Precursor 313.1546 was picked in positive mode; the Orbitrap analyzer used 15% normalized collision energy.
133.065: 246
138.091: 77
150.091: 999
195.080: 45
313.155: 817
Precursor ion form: [M+H-H2O]+
Identify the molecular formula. C18H22N2O4
Annotated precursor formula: C18H21N2O3+
Calc. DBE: 9
What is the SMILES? CCOc1ccc(NC(=O)NCC2(O)CCCc3occc32)cc1
